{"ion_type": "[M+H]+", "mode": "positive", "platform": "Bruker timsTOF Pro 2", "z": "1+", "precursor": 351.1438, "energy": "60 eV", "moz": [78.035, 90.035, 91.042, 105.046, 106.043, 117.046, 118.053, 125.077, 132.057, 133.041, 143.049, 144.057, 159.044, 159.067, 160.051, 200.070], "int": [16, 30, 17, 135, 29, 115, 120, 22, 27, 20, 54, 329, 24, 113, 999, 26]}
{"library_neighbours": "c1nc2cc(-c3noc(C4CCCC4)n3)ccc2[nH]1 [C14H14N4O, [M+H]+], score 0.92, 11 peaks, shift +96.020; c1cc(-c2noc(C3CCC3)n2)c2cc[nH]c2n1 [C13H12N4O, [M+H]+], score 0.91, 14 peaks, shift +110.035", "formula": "C17H17F3N4O", "groups": "pyridine, trifluoromethyl", "smiles": "FC(F)(F)C1CCC(Cc2nc(-c3ccnc4[nH]ccc34)no2)CC1", "name": "3-{1H-pyrrolo[2,3-b]pyridin-4-yl}-5-{[4-(trifluoromethyl)cyclohexyl]methyl}-1,2,4-oxadiazole"}
